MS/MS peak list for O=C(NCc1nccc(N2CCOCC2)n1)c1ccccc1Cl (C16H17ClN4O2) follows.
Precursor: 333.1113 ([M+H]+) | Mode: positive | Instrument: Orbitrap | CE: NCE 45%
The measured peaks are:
86.060 (24, C4H8NO+), 93.045 (4, C5H5N2+), 124.076 (3), 138.994 (100, C7H4ClO+), 150.103 (2, C8H12N3+), 178.098 (24, C9H12N3O+), 315.101 (46, C16H16ClN4O+), 333.111 (11, C16H18ClN4O2+)
